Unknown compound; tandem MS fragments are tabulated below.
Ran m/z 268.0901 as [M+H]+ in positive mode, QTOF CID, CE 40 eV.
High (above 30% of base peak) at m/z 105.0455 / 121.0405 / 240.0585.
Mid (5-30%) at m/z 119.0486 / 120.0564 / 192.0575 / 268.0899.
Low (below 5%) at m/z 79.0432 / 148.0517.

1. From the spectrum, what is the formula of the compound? C12H11F2N3O2
2. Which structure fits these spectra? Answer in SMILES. OC1(C(F)(F)c2nc(-c3ccncc3)no2)CCC1
